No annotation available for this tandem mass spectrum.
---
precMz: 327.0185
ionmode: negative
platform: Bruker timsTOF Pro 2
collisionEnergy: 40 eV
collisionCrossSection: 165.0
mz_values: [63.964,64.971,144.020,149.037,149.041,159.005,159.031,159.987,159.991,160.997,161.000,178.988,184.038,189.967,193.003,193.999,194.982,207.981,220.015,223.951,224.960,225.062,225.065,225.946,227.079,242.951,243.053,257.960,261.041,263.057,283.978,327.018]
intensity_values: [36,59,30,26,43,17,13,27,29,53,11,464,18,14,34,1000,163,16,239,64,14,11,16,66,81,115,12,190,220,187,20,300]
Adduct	[M-H]-
Formula	C11H12ClF3N2O2S
Groups	secondary amine; sulfonamide; benzene ring; pyrrolidine; trifluoromethyl; aryl chloride
Name	4-chloro-N-(pyrrolidin-3-yl)-3-(trifluoromethyl)benzene-1-sulfonamide
Smiles	O=S(=O)(NC1CCNC1)c1ccc(Cl)c(C(F)(F)F)c1
